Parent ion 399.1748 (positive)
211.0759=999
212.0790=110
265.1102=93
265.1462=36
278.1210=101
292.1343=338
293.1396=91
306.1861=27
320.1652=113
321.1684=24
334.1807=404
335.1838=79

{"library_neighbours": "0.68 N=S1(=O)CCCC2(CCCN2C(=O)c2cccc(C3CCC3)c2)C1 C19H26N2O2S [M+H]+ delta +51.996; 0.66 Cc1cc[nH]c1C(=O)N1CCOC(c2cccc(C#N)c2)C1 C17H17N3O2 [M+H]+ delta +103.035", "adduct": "[M+H]+", "candidate_formulas": "C20H20F2N6O (+2.2 ppm), C22H26N2O3S (+2.8 ppm), C16H27N6O2PS (+5.4 ppm); 119 CHNOPSFCl formulas within 10 ppm", "formula": "C22H26N2O3S", "fragments": "334.1807 C22H24NO2+, 320.1652 C21H22NO2+, 292.1343 C19H18NO2+, 265.1102 C17H15NO2+, 211.0759 C14H11O2+", "rdbe": "11", "smiles": "Cc1cc(Oc2ccccc2)ccc1C(=O)N1CCCC12CCCS(=N)(=O)C2", "instrument": "Bruker timsTOF Pro 2", "collision_energy": "40 eV", "ccs": "201.8"}
